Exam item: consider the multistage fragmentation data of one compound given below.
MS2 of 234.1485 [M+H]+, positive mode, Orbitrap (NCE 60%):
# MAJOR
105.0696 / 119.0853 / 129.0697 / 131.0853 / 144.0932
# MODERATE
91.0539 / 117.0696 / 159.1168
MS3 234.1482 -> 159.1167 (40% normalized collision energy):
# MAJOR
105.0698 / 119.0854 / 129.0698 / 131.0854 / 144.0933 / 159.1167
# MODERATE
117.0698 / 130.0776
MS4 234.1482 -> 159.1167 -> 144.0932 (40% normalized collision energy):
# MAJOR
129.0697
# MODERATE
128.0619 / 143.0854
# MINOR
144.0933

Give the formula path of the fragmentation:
C14H20NO2+ -(C2H5NO2)-> C12H15+ -(CH3)-> C11H12+
formula	C14H19NO2
smiles	Cc1cccc(C2CCCN2CC(=O)O)c1C
